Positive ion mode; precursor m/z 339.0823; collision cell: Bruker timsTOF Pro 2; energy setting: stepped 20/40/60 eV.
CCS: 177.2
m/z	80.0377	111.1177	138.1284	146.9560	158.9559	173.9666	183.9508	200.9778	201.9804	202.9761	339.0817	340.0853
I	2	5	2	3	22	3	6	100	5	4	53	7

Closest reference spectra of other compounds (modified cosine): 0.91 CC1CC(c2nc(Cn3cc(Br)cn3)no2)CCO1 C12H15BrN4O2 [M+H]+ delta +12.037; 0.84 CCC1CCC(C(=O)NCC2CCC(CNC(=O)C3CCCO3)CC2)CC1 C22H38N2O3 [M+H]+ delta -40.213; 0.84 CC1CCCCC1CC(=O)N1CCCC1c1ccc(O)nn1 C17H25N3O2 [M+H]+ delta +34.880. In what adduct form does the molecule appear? [M+H]+. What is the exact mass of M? 338.0742. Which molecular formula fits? C14H19BrN4O. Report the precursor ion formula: C14H20BrN4O+. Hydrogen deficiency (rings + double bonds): 7. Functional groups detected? pyrazole; aryl bromide. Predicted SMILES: CC1CC(C)CC(c2nc(Cn3cc(Br)cn3)no2)C1.
